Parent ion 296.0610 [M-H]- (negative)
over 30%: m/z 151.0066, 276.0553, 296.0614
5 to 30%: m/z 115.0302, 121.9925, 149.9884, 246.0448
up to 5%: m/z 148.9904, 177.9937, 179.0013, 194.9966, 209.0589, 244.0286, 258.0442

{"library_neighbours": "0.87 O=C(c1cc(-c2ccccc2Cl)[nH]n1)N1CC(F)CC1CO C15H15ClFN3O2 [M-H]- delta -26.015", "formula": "C13H13ClFN3O2", "neutral_losses": "FH (hydrogen fluoride) to 276.0553", "smiles": "O=C(c1n[nH]c2ccc(Cl)cc12)N1CC(F)CC1CO", "instrument": "Bruker timsTOF Pro 2", "collision_energy": "stepped 20/40/60 eV", "ccs": "163.7"}
